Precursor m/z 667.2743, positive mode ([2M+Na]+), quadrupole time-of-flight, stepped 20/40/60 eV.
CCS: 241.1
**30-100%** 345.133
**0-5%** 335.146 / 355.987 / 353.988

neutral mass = 322.1430
formula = C18H18N4O2
